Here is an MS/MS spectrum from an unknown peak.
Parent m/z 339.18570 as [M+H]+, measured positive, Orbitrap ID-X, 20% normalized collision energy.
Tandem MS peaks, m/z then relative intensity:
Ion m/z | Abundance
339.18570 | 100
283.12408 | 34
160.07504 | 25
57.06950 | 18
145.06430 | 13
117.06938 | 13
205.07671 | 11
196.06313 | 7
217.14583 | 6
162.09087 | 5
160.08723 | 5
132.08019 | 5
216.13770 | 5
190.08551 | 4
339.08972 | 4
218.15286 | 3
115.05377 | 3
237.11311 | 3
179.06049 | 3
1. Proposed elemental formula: C21H23FN2O
2. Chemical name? 2-(4-tert-Butylphenyl)-N'-[(E)-(3-fluorophenyl)methylidene]cyclopropanecarbohydrazide
3. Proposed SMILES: CC(C)(C)c1ccc(C2CC2C(=O)NN=Cc2cccc(F)c2)cc1
